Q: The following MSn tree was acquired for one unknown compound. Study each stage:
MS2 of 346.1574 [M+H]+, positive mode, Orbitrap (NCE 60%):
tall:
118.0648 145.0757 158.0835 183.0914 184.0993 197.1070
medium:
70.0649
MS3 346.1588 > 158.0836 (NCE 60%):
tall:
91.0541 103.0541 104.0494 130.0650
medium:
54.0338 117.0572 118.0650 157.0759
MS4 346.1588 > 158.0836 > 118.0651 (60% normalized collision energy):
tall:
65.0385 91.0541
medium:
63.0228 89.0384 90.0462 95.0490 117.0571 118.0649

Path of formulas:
C18H24N3O2S+ -(C8H14NO2S)-> C10H10N2+ -(C2H2N)-> C8H8N+
FORMULA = C18H23N3O2S
SMILES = O=S(=O)(CCC1CC1)N1CCCC1c1ncc(-c2ccccc2)[nH]1
